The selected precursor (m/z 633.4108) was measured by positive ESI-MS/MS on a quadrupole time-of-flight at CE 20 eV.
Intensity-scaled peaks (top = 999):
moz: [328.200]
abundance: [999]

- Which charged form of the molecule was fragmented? [2M+Na]+
- Molecular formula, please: C17H27N3O2
- MS2 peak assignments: 328.200 C17H27N3NaO2+
